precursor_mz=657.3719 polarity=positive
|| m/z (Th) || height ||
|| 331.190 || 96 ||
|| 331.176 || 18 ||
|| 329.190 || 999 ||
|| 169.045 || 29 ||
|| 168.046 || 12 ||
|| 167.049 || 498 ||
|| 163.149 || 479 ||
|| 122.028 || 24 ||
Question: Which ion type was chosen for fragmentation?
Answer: [2M+H]+
Question: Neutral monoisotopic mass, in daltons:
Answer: 328.1821
Question: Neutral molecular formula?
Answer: C16H28N2O3S
Question: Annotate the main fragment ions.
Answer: 163.149 C12H19+
Question: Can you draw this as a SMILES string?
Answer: C12(C(C)NC(=O)C(C)NS(C)(=O)=O)CC3CC(CC(C3)C1)C2
Question: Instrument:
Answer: Bruker timsTOF Pro 2
Question: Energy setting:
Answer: 40 eV
Question: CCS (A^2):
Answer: 253.5
